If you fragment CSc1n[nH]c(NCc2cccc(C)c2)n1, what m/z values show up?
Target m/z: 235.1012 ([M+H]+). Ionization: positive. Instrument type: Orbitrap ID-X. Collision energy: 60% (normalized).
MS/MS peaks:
77.038 23
79.054 255
95.049 123
103.054 141
105.070 999
